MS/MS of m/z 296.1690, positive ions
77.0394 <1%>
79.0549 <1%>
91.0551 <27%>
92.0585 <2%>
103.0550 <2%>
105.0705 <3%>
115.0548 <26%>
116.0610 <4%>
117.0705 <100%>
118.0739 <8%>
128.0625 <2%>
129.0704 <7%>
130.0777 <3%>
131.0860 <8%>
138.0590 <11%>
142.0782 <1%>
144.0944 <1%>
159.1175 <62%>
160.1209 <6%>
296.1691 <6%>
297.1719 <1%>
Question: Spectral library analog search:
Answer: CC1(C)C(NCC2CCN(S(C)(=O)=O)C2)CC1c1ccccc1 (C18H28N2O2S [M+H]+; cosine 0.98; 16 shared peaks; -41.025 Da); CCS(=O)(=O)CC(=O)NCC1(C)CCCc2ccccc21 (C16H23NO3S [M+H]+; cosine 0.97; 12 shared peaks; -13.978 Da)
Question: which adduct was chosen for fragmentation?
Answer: [M+H]+
Question: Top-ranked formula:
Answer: C16H25NO2S
Question: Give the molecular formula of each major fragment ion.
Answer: 159.1175 C12H15+; 117.0705 C9H9+; 91.0551 C7H7+
Question: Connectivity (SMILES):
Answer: CCS(=O)(=O)CCNC1CC(c2ccccc2)C1(C)C
Question: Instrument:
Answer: Bruker timsTOF Pro 2
Question: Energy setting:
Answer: stepped 20/40/60 eV
Question: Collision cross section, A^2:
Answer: 173.9
